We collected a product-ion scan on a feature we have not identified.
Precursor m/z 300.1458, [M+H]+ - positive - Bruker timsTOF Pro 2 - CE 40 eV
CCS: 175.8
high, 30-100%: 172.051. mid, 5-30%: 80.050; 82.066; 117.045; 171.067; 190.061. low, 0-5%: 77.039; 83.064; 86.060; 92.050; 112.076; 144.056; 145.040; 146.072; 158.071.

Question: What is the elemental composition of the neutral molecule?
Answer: C15H17N5O2
Question: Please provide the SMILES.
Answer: O=C(c1ncn(-c2ccccc2)n1)N1CC(NC2COC2)C1
Question: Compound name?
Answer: N-(oxetan-3-yl)-1-(1-phenyl-1H-1,2,4-triazole-3-carbonyl)azetidin-3-amine
